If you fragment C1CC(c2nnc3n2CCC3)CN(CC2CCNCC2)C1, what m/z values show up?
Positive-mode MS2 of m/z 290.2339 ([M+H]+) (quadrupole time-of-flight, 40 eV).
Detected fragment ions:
96.081 5
98.097 100
124.087 5
136.087 11
164.119 22
193.145 35
CCS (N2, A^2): 167.9
